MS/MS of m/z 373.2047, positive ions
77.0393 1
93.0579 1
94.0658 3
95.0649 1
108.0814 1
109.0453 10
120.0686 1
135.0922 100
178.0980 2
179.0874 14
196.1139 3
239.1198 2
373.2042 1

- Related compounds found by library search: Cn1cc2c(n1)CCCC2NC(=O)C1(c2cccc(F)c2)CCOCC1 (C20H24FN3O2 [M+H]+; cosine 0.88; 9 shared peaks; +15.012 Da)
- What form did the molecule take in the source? [M+H]+
- Neutral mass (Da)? 372.1962
- Suggest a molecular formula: C20H25FN4O2
- Formula, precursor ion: C20H26FN4O2+
- Structure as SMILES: C(NC(=O)NC1CCCc2c1cnn2C)(c1ccc(F)cc1)C1CCCO1
- Instrument: Bruker timsTOF Pro 2
- Which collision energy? 20/40/60 eV combined
- CCS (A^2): 182.1
